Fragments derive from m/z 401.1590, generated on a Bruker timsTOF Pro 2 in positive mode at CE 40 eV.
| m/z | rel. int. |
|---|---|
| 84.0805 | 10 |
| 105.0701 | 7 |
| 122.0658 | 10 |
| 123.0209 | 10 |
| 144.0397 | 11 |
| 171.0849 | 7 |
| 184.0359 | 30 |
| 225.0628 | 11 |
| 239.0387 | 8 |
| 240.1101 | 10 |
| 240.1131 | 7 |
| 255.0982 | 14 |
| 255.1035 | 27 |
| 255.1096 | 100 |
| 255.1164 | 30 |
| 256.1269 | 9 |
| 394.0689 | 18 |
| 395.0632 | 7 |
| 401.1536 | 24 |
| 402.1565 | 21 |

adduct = [M+Na]+
neutral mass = 378.1692
fragments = 255.1096 C13H16N2NaO2+; 240.1101 C12H15N3NaO+; 184.0359 C9H7NNaO2+; 84.0805 C5H10N+
formula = C21H22N4O3
rdbe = 13
smiles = C(=O)(CNC(=O)c1ccccc1)NC(c1nc(-c2ccccc2)no1)C(C)C
